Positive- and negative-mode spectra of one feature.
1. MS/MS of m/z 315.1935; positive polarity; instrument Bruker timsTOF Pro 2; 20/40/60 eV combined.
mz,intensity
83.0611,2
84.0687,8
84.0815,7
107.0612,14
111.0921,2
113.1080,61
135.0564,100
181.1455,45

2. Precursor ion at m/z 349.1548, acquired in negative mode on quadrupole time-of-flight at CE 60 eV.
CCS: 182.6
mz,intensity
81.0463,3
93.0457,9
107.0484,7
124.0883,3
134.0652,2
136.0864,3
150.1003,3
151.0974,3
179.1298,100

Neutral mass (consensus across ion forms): 314.1862 from 315.1935 as [M+H]+; 314.1854 from 349.1548 as [M+Cl]-
1. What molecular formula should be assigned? C16H22N6O
2. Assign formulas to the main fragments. from the [M+Cl]- precursor, 179.1298 C9H15N4-, 93.0457 C5H5N2-, 81.0463 C4H5N2-
3. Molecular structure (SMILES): CCN1CCN(C(=O)Nc2cnccc2C)CC1c1ncc[nH]1
